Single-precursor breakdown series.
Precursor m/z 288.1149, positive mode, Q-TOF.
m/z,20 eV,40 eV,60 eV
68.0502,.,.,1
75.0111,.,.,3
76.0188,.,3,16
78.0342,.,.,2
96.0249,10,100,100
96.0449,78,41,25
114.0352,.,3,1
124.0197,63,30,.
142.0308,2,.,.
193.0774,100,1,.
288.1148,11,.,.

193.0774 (C10H10FN2O+) rules the low-energy spectrum, and 96.0249 (C5H3FN+) rules the high-energy one.
adduct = [M+H]+
fragments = 193.0774 C10H10FN2O+, 124.0197 C6H3FNO+, 96.0449 C5H6NO+, 96.0249 C5H3FN+
formula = C15H14FN3O2
name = 5-fluoro-2-[(3R)-3-(pyridin-4-yloxy)pyrrolidine-1-carbonyl]pyridine
smiles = c1(C(=O)N2CCC(Oc3ccncc3)C2)ccc(F)cn1
